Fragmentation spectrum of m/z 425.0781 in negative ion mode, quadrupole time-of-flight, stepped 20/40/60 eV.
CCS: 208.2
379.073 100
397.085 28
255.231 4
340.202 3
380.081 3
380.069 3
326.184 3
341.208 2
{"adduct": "[M+HCOO]-", "neutral_mass": "380.0807", "candidate_formulas": "C17H17ClF4O3 (-0.9 ppm), C17H18Cl2N4O2 (-2.1 ppm), C11H15F2N6O5P (-2.8 ppm), C19H16N4OS2 (+8.8 ppm), C10H21ClN2O11 (-9.2 ppm); 180 CHNOPSFCl formulas within 10 ppm", "formula": "C17H18Cl2N4O2", "fragments": "380.081 C17H18Cl2N4O2-, 379.073 C17H17Cl2N4O2-", "neutral_losses": "CH2O2 (formic acid from the adduct) to 379.073", "smiles": "N(C(=O)c1cc2n(n1)CCO2)C1CCCN(c2ccc(Cl)cc2Cl)C1"}
